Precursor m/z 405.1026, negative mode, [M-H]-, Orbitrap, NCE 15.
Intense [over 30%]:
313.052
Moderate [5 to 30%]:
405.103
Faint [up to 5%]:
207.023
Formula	C21H18N4O3S
Smiles	c1cccc(-n2cc(S(=O)(=O)Nc3ccc(OCc4ccncc4)cc3)cn2)c1
